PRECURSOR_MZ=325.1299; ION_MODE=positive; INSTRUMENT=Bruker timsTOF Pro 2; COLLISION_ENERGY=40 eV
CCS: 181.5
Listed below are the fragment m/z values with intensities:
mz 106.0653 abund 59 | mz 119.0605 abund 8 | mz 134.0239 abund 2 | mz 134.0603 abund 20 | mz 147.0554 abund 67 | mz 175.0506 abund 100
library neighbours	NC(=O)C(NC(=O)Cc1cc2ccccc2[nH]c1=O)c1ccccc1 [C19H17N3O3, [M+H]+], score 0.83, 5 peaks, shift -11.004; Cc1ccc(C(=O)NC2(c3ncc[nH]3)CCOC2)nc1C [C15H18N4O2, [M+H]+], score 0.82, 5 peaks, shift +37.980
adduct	[M+H]+
neutral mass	324.1222
formula	C17H16N4O3
smiles	Cn1cc(C(=O)NCc2ccc(C(N)=O)cc2)c(-c2ccoc2)n1
